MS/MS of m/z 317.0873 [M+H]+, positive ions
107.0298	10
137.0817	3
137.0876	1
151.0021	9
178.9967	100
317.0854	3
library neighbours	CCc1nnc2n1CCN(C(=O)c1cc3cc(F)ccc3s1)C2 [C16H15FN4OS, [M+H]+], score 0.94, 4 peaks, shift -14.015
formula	C15H13FN4OS
precursor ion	C15H14FN4OS+
fragments	178.9967 C9H4FOS+; 151.0021 C8H4FS+
groups	amide; benzene ring; thiophene; aryl fluoride
smiles	Cc1nnc2n1CCN(C(=O)c1cc3cc(F)ccc3s1)C2
instrument	Bruker timsTOF Pro 2
collision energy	40 eV
ccs	240.0
